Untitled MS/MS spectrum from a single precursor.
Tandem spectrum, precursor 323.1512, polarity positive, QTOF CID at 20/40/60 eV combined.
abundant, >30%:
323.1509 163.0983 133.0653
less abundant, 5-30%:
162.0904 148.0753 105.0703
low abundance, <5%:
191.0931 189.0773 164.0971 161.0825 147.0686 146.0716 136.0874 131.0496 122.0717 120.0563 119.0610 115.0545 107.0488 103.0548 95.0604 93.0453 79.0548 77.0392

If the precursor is [M+H]+, then M = 323.1512 - 1.0073 = 322.1439 Da.
Elemental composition C18H18N4O2 (+2.9 ppm, RDBE 12), picked from 38 formulas within 10 ppm.
The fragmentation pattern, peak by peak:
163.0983 C8H11N4+, loss of C10H8O2
162.0904 C10H12NO+, loss of C8H7N3O
148.0753 C9H10NO+, loss of C9H9N3O
133.0653 C9H9O+, loss of C9H10N4O
105.0703 C8H9+, loss of C10H10N4O2
103.0548 C8H7+, loss of C10H12N4O2
79.0548 C6H7+, loss of C12H12N4O2
Interpreted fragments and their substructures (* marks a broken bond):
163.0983 *Nc1cnc2c(c1)c(C)nn2C
162.0904 *NC(=O)C1CCc2cccc(*)c21
133.0653 *C1CCc2cccc(O)c21
Solution: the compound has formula C18H18N4O2 and SMILES Cc1nn(C)c2ncc(NC(=O)C3CCc4cccc(O)c43)cc12.
Stereo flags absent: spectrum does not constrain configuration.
